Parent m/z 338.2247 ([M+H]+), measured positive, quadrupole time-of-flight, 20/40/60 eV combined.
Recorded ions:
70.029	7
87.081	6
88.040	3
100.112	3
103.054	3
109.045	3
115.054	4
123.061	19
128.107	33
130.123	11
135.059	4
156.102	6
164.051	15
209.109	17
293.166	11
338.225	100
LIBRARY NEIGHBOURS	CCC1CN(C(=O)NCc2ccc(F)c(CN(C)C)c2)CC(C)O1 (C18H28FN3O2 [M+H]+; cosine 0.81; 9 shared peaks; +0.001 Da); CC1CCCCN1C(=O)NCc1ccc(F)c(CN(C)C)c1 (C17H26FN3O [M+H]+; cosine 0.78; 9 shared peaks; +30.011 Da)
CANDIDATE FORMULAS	C15H29F2N3O3 (-0.8 ppm), C18H28FN3O2 (+2.6 ppm), C16H36NO2PS (-8.9 ppm), C17H36ClNOS (-9.5 ppm), C16H27F4N3 (+9.8 ppm); 19 CHNOPSFCl formulas within 10 ppm
FORMULA	C18H28FN3O2
SMILES	CCC1(C)CN(C(=O)NCc2ccc(F)c(CN(C)C)c2)CCO1
NAME	N-({3-[(dimethylamino)methyl]-4-fluorophenyl}methyl)-2-ethyl-2-methylmorpholine-4-carboxamide
